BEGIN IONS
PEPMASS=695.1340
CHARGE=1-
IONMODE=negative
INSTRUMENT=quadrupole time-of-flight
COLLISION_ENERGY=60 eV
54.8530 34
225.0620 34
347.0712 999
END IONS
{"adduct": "[2M-H]-", "formula": "C15H16N4O2S2", "rdbe": "10"}
